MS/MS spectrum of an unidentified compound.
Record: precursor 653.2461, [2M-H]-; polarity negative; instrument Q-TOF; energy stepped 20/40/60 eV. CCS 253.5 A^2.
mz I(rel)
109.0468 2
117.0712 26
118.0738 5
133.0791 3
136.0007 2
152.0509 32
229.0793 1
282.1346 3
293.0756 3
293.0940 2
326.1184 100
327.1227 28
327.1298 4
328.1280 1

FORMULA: C19H18FNO3
SMILES: c1(F)cccc(C(=O)N2CC(C(=O)O)C(c3ccccc3)C2)c1C
